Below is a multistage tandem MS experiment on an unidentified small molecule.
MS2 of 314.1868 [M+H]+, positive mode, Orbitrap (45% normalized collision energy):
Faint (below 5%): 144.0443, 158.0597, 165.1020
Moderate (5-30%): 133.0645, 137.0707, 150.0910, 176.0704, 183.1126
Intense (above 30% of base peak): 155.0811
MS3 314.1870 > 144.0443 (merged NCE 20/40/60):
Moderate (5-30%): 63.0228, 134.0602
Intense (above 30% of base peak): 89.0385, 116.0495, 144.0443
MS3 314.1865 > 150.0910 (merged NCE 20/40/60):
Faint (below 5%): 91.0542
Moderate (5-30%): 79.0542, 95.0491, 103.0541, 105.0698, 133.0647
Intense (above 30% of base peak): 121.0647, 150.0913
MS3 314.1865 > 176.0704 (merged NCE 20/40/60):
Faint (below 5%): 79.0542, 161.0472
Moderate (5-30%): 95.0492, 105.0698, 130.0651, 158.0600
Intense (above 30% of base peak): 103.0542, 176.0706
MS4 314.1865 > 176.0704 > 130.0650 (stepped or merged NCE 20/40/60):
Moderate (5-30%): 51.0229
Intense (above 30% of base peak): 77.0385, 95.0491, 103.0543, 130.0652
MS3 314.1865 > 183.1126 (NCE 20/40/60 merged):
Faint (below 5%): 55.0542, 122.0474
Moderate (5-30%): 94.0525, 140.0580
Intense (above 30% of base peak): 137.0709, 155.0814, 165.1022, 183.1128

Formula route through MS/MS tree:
C18H24N3O2+ -(C9H18N2O)-> C9H6NO+
C18H24N3O2+ -(C9H12N2O)-> C9H12NO+
C18H24N3O2+ -(C8H14N2)-> C10H10NO2+ -(CH2O2)-> C9H8N+
Anyone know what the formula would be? C18H23N3O2. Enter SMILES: CCn1nc(C(C)C)cc1C(=O)N1CCc2ccc(O)cc2C1.
